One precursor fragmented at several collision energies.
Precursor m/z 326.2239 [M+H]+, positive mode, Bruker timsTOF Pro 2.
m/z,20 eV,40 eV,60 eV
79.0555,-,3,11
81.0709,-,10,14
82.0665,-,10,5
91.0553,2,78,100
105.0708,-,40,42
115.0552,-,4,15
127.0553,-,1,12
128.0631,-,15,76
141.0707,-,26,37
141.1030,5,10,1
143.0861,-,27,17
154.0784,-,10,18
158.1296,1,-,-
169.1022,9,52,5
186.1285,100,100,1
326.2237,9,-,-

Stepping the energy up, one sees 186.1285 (C13H16N+) lose its lead to 91.0553 (C7H7+).
1. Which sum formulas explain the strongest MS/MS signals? 186.1285 C13H16N+, 169.1022 C13H13+, 154.0784 C12H10+, 143.0861 C11H11+, 141.1030 C7H13N2O+, 141.0707 C11H9+, 128.0631 C10H8+, 127.0553 C10H7+
2. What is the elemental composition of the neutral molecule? C20H27N3O
3. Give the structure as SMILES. NCC1CCC(NC(=O)N2C3C=C(c4ccccc4)CC2CC3)C1
4. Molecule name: N-[3-(aminomethyl)cyclopentyl]-3-phenyl-8-azabicyclo[3.2.1]oct-2-ene-8-carboxamide
